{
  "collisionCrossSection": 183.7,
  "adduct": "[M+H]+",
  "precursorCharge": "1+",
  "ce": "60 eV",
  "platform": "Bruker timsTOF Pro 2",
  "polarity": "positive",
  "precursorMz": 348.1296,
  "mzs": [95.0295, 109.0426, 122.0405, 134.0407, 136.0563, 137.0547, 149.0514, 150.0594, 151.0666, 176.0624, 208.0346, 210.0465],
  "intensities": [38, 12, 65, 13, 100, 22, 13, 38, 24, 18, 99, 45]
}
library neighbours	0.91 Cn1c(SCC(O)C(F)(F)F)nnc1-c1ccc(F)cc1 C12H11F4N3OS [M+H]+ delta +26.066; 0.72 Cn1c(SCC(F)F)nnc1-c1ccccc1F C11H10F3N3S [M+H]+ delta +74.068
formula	C16H18FN5OS
groups	thioether; benzene ring; aryl fluoride
smiles	CCCCc1nc(CSc2nnc(-c3ccc(F)cc3)n2C)no1
